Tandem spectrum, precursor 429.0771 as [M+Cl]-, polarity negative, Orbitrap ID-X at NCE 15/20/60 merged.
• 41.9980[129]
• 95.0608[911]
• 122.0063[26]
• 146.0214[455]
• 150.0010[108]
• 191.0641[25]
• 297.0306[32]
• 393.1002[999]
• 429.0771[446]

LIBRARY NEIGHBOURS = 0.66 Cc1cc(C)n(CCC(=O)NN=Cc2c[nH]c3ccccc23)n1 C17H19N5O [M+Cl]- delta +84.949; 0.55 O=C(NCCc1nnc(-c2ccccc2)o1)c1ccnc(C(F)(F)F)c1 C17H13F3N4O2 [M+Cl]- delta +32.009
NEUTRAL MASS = 394.1075
CANDIDATE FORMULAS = C18H17F3N4OS (+0.5 ppm), C13H21F3O10 (-2.5 ppm), C19H20ClFN2O4 (-4.7 ppm); 93 CHNOPSFCl formulas within 5 ppm
FORMULA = C18H17F3N4OS
DIAGNOSTIC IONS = 41.9980 = cyanate
SMILES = Cc1cc(C)n(C(CNC(=O)c2ccc(C(F)(F)F)nc2)c2ccsc2)n1
